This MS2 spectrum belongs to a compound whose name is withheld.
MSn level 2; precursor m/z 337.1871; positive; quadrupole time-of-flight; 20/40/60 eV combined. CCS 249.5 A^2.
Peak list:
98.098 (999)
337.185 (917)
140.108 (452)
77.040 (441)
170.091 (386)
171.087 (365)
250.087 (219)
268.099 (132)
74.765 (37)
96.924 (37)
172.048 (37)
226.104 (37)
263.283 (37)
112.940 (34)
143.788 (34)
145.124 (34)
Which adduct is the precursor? [M+H]+. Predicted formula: C16H24N4O4. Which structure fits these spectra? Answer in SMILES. CC(=O)NC(CC1CCC1)C(=O)N1CC(OCc2nc(C)no2)C1.
